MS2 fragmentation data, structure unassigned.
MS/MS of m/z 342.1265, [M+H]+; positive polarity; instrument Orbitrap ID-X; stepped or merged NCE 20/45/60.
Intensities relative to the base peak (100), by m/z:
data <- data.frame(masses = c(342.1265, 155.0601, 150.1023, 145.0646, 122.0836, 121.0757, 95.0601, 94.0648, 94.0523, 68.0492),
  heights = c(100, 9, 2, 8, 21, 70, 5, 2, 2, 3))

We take [M+H]+, so the intact neutral weighs 342.1265 - 1.0073 = 341.1192 Da.
33 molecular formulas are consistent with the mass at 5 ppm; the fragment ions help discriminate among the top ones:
C13H20ClN7S +0.8 ppm, 100%
C10H15N9O5 -1.1 ppm, 100%
C15H17F2N3O4 +1.5 ppm, 100%
C18H19N3O2S -1.7 ppm, 100%
Equal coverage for C18H19N3O2S and C10H15N9O5 in the MS/MS; the formula we report is C18H19N3O2S (-1.7 ppm, RDBE 11).
So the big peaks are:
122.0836 C7H10N2+, loss of C11H10NO2S
121.0757 C7H9N2+, loss of C11H11NO2S
95.0601 C5H7N2+, loss of C13H13NO2S
Here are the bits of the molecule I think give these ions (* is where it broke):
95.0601 *Cn1cc(C)cn1
With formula C18H19N3O2S, the structure that explains the spectrum is Cc1cnn(CC2CN(S(=O)(=O)c3cccc4ccccc34)C2)c1.
